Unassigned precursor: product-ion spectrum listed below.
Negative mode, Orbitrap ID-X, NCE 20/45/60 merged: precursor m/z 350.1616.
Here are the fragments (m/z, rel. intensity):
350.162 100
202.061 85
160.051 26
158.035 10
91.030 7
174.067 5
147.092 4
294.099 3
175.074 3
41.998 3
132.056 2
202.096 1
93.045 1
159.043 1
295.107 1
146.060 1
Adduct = [M-H]-
Neutral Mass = 351.1695
Precursor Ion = C19H20N5O2-
Fragments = 202.061 C10H8N3O2-, 174.067 C9H8N3O-, 160.051 C8H6N3O-, 158.035 C8H4N3O-, 147.092 C9H11N2-, 91.030 C5H3N2-
Diagnostic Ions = 41.998 = cyanate
Formula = C19H21N5O2
Rdbe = 12
Groups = amide; aniline nitrogen; pyridine; furan; pyrazole
Smiles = Cc1ccc(-c2[nH]nc(NC(=O)c3ccc(NCC4CC4)nc3)c2C)o1
